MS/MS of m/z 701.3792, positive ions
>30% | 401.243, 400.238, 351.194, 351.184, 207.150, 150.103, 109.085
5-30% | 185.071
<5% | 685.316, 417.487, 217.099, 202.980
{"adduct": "[2M+H]+", "formula": "C19H22N6O", "precursor_ion": "C38H45N12O2+", "smiles": "Cn1cncc1C1CN(C(=O)c2cc(Cc3ccccc3)n[nH]2)CC1N", "instrument": "Bruker timsTOF Pro 2", "collision_energy": "60 eV", "ccs": "251.9"}
